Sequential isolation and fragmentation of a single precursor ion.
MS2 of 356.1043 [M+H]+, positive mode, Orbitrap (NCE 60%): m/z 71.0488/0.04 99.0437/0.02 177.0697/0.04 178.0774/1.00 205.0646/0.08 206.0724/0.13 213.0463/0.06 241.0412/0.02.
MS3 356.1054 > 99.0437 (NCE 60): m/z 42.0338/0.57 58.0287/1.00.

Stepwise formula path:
C20H19ClNO3+ -(C15H12ClNO)-> C5H7O2+
{"formula": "C20H18ClNO3", "smiles": "O=C(NCc1oc2ccc(Cl)cc2c1-c1ccccc1)C1CCOC1"}
